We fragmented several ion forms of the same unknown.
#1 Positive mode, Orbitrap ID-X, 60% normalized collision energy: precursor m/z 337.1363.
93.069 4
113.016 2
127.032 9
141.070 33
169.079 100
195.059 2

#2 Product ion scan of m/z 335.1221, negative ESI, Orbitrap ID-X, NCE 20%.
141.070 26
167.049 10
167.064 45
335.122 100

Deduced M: 336.1290 from 337.1363 as [M+H]+, 336.1294 from 335.1221 as [M-H]-.
Best-fit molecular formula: C20H20N2OS
Annotated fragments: from the [M+H]+ precursor, 169.079 C8H13N2S+; 141.070 C11H9+; 127.032 C5H7N2S+
SMILES: CC1CCc2nc(NC(=O)Cc3cccc4ccccc34)sc2C1
